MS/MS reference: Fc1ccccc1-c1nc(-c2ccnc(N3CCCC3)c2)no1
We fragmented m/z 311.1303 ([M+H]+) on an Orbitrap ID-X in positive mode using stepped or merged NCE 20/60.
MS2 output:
55.054:2% C4H7+
123.024:10%
148.050:23% C7H6N3O+
174.103:2%
188.082:10%
190.097:45%
269.083:7% C14H10FN4O+
309.115:5%
311.130:100% C17H16FN4O+
